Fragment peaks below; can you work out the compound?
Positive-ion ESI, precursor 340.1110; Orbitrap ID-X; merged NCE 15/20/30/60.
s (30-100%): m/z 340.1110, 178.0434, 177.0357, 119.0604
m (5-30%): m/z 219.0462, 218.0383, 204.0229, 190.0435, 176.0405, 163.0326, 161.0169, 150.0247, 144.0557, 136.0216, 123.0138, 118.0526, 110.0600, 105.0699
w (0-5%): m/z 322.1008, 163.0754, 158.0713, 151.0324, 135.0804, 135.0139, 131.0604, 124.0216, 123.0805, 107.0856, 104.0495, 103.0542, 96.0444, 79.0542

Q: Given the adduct [M+H]+, what is the neutral mass? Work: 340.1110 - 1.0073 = 339.1037 Da.
37 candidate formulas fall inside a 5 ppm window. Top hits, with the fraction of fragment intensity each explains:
C18H17N3O2S -1.3 ppm, 100%
C11H14FN9OS +3.3 ppm, 99%
C15H18FN3O3S -4.6 ppm, 100%
Fragment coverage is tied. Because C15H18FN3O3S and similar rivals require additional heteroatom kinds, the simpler C18H17N3O2S is chosen (-1.3 ppm; RDBE 12).
With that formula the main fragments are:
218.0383 C10H8N3OS+, loss of C8H10O
190.0435 C9H8N3S+, loss of C9H10O2
178.0434 C8H8N3S+, loss of C10H10O2
163.0326 C8H7N2S+, loss of C10H11NO2
105.0699 C8H9+, loss of C10H9N3O2S
Putative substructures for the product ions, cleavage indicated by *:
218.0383 *CC(=O)Nc1ncc(-c2ccccn2)s1
178.0434 *Nc1ncc(-c2ccccn2)s1
163.0326 *c1ncc(-c2ccccn2)s1
105.0699 *c1ccc(C)cc1C
Candidate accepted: Cc1ccc(OCC(=O)Nc2ncc(-c3ccccn3)s2)c(C)c1, C18H17N3O2S.
